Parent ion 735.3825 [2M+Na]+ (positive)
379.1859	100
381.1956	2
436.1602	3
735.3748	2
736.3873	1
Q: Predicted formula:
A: C18H24N6O2
Q: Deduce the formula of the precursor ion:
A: C36H48N12NaO4+
Q: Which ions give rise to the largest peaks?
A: 379.1859 C18H24N6NaO2+
Q: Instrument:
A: Bruker timsTOF Pro 2
Q: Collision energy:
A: stepped 20/40/60 eV
Q: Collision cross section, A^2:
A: 272.9
